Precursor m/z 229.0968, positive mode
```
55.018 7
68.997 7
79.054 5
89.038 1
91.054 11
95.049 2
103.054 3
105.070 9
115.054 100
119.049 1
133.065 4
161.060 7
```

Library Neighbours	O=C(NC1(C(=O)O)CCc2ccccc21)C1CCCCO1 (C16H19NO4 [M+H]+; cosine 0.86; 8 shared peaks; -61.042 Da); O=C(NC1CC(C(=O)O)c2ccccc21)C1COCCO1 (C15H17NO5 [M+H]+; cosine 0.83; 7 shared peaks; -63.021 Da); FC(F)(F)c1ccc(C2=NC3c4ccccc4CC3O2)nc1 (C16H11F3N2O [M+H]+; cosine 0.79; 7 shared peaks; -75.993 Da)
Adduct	[M+H]+
Formula	C13H12N2O2
Smiles	OC(=O)C=Cc1ccc(Cn2ccnc2)cc1
Name	ozagrel
Instrument	Orbitrap ID-X
Collision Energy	NCE 60
